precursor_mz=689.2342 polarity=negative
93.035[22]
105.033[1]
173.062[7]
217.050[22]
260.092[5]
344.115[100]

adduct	[2M-H]-
formula	C18H19NO6
precursor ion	C36H37N2O12-
groups	carboxylic acid, amide, benzene ring, morpholine, furan
smiles	O=C(O)CC1CN(C(=O)c2occc2COc2ccccc2)CCO1
instrument	Bruker timsTOF Pro 2
collision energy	20/40/60 eV combined
ccs	251.4
